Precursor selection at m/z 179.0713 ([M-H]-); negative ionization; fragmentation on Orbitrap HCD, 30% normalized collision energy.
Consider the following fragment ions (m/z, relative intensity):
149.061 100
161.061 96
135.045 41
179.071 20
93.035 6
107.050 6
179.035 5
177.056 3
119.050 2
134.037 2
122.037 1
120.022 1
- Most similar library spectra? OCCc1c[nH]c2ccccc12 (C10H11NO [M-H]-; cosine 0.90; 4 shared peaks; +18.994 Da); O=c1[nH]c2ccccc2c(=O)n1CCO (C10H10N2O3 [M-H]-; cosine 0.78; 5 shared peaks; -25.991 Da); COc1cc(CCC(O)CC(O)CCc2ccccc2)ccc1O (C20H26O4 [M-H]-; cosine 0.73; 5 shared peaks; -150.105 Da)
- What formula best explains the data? C10H12O3
- What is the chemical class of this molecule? Organooxygen compounds / Carbonyl compounds
- Give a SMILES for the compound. CC(=O)c1ccc(O)c(CCO)c1
